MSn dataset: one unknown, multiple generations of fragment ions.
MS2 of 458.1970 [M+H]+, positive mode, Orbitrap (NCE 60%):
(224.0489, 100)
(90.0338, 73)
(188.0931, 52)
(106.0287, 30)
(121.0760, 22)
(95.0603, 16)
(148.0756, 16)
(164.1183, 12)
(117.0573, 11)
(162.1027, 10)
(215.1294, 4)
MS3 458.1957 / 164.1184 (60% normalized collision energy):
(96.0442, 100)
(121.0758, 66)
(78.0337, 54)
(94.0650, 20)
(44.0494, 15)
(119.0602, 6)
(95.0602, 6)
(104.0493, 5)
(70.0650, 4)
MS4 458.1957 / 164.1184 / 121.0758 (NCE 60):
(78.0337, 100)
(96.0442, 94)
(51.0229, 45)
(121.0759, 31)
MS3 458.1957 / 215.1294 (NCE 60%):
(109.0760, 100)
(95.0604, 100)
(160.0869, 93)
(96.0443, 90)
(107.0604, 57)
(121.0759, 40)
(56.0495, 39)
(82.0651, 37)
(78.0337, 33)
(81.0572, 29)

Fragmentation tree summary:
C21H28N7O3S+, minus C12H14N4O3S gives C9H14N3+, minus C2H5N gives C7H9N2+
C21H28N7O3S+, minus C9H13N3O3S gives C12H15N4+
Question: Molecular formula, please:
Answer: C21H27N7O3S
Question: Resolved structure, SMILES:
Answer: CC(C)n1nnc2cc(S(=O)(=O)N(C)CC(=O)N3CCN(c4ccccn4)CC3)ccc21
